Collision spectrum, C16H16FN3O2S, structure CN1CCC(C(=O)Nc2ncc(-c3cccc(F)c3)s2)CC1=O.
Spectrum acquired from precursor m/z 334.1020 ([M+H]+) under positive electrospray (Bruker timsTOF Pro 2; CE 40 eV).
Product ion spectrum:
Big peaks at m/z 112.076 [C6H10NO+], 140.071 [C7H10NO2+].
Mid-size peaks at m/z 84.081 [C5H10N+], 122.061 [C7H8NO+], 195.039 [C9H8FN2S+].
Small peaks at m/z 94.065 [C6H8N+], 96.044 [C5H6NO+].
CCS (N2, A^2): 176.9
